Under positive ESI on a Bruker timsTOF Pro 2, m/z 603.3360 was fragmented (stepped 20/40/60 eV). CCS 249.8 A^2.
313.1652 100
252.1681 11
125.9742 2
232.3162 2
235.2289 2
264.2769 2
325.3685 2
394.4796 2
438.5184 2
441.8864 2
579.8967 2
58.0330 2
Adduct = [2M+Na]+
Neutral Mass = 290.1743
Formula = C15H22N4O2
Smiles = CC(C)(C)c1cc2c(NC3CC(O)C(O)C3)nccn2n1
